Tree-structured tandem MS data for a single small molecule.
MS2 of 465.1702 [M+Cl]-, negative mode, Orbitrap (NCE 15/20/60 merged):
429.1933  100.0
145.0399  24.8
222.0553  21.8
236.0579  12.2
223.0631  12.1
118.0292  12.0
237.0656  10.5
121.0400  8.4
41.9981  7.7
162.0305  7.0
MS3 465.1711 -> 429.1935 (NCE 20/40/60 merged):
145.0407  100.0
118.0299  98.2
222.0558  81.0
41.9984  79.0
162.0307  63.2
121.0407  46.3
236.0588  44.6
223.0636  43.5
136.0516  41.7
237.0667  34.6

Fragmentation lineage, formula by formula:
C25H26ClN4O3- -(ClH)-> C25H25N4O3-
Q: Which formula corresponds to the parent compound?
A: C25H26N4O3
Q: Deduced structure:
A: O=C(NN1C(=O)c2ccccc2NC1c1ccc(OCCCCC)cc1)c1ccncc1
